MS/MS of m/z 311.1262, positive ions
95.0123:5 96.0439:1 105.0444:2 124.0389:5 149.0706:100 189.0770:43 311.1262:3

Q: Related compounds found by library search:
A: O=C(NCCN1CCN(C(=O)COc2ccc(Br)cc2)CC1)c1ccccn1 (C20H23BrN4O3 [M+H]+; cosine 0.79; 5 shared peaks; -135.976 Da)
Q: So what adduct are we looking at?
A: [M+H]+
Q: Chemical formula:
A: C15H14N6O2
Q: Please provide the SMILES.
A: O=C(NCCn1nc(-n2cccn2)ccc1=O)c1ccccn1
Q: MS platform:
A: Orbitrap ID-X
Q: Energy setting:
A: NCE 30
